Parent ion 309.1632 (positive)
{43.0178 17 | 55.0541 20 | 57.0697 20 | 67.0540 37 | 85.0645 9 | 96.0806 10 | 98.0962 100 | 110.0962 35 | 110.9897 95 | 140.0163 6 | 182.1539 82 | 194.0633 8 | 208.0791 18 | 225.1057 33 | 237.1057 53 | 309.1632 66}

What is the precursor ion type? [M+H]+
What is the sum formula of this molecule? C16H24N2O2S
Motif-indicating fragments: 57.0697 = butyl cation
Rings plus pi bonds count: 6
Propose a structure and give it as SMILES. O=C(NCC1CCN(C2CCOCC2)CC1)c1cccs1
Which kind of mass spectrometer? Orbitrap ID-X
Energy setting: NCE 45
